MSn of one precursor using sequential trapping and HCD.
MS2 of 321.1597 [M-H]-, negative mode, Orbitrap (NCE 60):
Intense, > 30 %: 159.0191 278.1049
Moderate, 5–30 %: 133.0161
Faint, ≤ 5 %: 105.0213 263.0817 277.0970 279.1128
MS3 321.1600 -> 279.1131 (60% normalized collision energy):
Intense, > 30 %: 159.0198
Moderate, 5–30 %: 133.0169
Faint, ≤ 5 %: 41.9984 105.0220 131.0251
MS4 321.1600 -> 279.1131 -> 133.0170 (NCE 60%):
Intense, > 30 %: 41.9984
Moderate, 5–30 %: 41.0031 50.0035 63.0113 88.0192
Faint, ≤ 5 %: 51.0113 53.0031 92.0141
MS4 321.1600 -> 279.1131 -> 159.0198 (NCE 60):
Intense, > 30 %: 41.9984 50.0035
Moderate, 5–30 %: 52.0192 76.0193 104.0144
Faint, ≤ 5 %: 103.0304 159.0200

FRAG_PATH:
C20H21N2O2- -(C3H6)-> C17H15N2O2- -(C9H12)-> C8H3N2O2-
1. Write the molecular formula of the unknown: C20H22N2O2
2. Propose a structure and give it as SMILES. CC(C)c1ccc(-c2nc(=O)n(C(C)C)c3ccc(O)cc23)cc1
